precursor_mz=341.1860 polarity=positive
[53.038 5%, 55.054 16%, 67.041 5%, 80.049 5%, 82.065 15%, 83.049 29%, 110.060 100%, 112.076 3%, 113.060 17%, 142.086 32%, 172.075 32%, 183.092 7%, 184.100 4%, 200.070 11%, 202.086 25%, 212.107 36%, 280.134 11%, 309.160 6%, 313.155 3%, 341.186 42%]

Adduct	[M+H]+
Neutral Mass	340.1787
Candidate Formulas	C20H24N2O3 (+0.1 ppm), C11H26FN6O3P (-0.2 ppm), C10H22F2N8O3 (+1.3 ppm), C12H28N4O5S (+2.0 ppm), C16H28F3O2P (+2.4 ppm); 20 CHNOPSFCl formulas within 5 ppm
Formula	C20H24N2O3
Groups	amide, methoxy, secondary amine, benzene ring, pyrrolidine
Smiles	COCC1(C(=O)Nc2ccc(Oc3ccc(C)cc3)cc2)CCNC1
Instrument	Orbitrap ID-X
Collision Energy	merged NCE 20/30/45/60
